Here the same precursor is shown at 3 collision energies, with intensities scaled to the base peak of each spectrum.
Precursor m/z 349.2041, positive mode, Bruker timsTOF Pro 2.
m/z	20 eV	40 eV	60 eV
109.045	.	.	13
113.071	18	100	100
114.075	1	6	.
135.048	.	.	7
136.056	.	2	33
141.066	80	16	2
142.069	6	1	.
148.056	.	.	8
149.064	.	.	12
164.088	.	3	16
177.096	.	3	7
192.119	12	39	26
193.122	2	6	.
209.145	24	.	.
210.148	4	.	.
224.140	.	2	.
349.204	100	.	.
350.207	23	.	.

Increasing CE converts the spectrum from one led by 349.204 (C18H26FN4O2+) to one led by 113.071 (C5H9N2O+).
Q: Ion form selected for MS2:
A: [M+H]+
Q: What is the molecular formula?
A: C18H25FN4O2
Q: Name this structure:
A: N-[1-(4-fluoro-2-methylphenyl)piperidin-3-yl]-2-(2-oxo-1,3-diazinan-1-yl)acetamide
Q: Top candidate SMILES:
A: Cc1cc(F)ccc1N1CCCC(NC(=O)CN2CCCNC2=O)C1
